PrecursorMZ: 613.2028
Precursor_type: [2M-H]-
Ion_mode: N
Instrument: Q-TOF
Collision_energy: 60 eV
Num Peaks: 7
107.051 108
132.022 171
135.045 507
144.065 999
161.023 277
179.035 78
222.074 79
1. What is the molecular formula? C15H17NO6
2. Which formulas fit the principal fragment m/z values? 161.023 C9H5O3-, 144.065 C6H10NO3-, 135.045 C8H7O2-, 132.022 C8H4O2-, 107.051 C7H7O-
3. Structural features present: carboxylic acid, amide, benzene ring, morpholine
4. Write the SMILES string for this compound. O=C(O)CC1CN(C(=O)Cc2ccc3c(c2)OCO3)CCO1
